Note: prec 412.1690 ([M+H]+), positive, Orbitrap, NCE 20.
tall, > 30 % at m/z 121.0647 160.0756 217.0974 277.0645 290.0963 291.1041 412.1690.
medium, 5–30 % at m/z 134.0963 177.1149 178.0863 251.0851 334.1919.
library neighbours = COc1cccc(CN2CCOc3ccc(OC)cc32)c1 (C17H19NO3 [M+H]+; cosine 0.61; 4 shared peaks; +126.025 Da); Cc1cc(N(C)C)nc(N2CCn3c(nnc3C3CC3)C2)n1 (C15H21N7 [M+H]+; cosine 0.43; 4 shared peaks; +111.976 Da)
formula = C22H25N3O3S
precursor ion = C22H26N3O3S+
fragments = 251.0851 C12H15N2O2S+; 177.1149 C11H15NO+; 160.0756 C10H10NO+; 134.0963 C9H12N+; 121.0647 C8H9O+
groups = amide; thioether; benzene ring
smiles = Cc1cc(C)c(NC(=O)CSc2nnc(COc3c(C)cccc3C)o2)c(C)c1
